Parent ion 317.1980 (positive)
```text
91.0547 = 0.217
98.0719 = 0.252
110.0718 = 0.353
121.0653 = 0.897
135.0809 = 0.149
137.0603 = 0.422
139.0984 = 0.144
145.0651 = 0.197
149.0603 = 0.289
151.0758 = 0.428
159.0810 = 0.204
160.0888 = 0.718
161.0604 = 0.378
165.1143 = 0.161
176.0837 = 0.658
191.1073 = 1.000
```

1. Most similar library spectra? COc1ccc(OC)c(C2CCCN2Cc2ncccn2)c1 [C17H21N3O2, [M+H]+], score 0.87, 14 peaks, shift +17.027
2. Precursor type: [M+H]+
3. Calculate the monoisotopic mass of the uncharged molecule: 316.1899
4. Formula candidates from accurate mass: C17H24N4O2 (+2.5 ppm), C15H29N2O3P (-2.7 ppm), C10H21FN10O (+7.4 ppm); 18 CHNOPSFCl formulas within 10 ppm
5. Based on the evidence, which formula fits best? C17H24N4O2
6. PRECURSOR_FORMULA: C17H25N4O2+
7. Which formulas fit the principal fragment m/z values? 191.1073 C12H15O2+, 160.0888 C9H10N3+, 151.0758 C9H11O2+, 137.0603 C8H9O2+, 121.0653 C8H9O+
8. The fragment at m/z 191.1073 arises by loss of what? C5H10N4
9. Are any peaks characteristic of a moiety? 91.0547 = benzyl/tropylium
10. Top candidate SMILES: CCc1nc(CN2CCCC2c2cc(OC)ccc2OC)n[nH]1
11. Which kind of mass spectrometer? Bruker timsTOF Pro 2
12. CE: 40 eV
